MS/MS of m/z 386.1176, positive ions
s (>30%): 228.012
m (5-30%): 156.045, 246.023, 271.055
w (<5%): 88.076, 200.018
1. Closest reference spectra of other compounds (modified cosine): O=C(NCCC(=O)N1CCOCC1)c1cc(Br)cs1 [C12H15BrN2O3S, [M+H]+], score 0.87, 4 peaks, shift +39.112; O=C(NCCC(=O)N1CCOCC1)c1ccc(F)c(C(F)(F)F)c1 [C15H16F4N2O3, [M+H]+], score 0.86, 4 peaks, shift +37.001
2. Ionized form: [M+H]+
3. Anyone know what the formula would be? C19H19N3O4S
4. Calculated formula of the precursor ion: C19H20N3O4S+
5. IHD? 12
6. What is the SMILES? CC(NC(=O)c1csc(-c2cc3ccccc3o2)n1)C(=O)N1CCOCC1
7. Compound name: 2-(1-benzofuran-2-yl)-N-[1-(morpholin-4-yl)-1-oxopropan-2-yl]-1,3-thiazole-4-carboxamide
8. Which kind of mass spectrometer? Bruker timsTOF Pro 2
9. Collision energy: 40 eV
10. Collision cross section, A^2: 271.3
